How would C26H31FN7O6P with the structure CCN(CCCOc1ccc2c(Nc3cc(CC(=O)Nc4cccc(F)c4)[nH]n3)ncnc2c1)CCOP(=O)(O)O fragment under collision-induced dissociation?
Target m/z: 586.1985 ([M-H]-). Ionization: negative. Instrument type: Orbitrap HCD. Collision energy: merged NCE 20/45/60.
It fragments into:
62.9636 3
78.9585 100
160.0512 3
238.0727 6
239.0805 15
240.0883 24
266.0673 6
369.2032 6
377.1160 12
475.1483 4
506.2316 7
586.1966 65
